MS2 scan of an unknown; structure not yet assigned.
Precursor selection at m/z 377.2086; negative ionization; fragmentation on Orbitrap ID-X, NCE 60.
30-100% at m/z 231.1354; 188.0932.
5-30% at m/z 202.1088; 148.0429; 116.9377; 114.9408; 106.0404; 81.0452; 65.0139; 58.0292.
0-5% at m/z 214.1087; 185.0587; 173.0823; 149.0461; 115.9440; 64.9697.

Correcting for [M-H]-, the parent compound comes out at 377.2086 + 1.0073 = 378.2159 Da.
Even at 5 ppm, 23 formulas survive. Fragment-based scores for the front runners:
C16H26F4N6 +1.0 ppm, 37%
C21H26N6O -2.5 ppm, 86%
C23H29F3O -3.1 ppm, 22%
C15H31ClF4N4 -3.9 ppm, 47%
C15H30F4N2O4 +4.5 ppm, 52%
Peak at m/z 106.0404: consistent with C5H4N3- from C21H26N6O, impossible for C15H30F4N2O4.
Preferred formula C21H26N6O -- -2.5 ppm, RDBE 12, strongest fragment support.
Candidate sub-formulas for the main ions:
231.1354 C11H15N6-, loss of C10H10O
202.1088 C10H12N5-, loss of C11H13NO
188.0932 C9H10N5-, loss of C12H15NO
81.0452 C4H5N2-, loss of C17H20N4O
65.0139 C3HN2-, loss of C18H24N4O
Match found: C21H26N6O / Cc1nc(NCCNC(=O)CCCc2ccccc2)cc(-n2ccnc2C)n1
Isomers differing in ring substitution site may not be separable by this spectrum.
